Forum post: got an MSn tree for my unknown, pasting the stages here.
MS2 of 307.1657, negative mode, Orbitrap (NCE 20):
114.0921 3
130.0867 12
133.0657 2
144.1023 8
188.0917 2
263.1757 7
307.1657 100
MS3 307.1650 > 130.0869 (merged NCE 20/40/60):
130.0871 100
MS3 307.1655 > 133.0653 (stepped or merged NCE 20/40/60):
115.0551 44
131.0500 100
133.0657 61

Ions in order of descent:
C16H23N2O4- -(C10H11NO2)-> C6H12NO2-
C16H23N2O4- -(C7H14N2O3)-> C9H9O-
Precursor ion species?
[M-H]-
What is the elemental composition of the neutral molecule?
C16H24N2O4
Chemical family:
Peptidomimetics / Hybrid peptides
Structure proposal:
CC(C)CC(NC(=O)C(O)C(N)Cc1ccccc1)C(=O)O
Structure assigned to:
Bestatin
